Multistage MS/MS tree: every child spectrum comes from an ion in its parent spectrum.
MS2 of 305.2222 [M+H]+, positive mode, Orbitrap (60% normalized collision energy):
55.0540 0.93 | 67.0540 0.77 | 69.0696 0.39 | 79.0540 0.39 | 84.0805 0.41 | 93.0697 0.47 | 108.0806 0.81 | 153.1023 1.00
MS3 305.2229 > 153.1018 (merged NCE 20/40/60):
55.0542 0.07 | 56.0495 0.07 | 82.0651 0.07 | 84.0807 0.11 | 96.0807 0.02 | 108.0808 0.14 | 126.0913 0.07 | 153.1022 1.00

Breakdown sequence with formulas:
C18H29N2O2+ -(C10H16O)-> C8H13N2O+
Q: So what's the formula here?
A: C18H28N2O2
Q: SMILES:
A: O=C(CCC1CCCCCC1)N1CCC(c2cnco2)CC1
